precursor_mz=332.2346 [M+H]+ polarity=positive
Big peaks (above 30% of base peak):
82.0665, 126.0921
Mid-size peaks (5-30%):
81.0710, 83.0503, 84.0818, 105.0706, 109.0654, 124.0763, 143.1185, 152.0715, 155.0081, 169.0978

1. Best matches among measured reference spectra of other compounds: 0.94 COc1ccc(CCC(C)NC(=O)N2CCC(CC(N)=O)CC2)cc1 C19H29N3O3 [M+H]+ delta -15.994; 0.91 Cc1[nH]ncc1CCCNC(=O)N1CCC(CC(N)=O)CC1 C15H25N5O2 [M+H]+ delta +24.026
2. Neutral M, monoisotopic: 331.2260
3. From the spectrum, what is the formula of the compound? C19H29N3O2
4. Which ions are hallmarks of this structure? 84.0818 = tetrahydropyridinium (piperidine type)
5. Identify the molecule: 4-(carbamoylmethyl)-N-[2-methyl-2-(4-methylphenyl)propyl]piperidine-1-carboxamide
6. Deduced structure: Cc1ccc(C(C)(C)CNC(=O)N2CCC(CC(N)=O)CC2)cc1
7. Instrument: Bruker timsTOF Pro 2
8. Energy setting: 40 eV
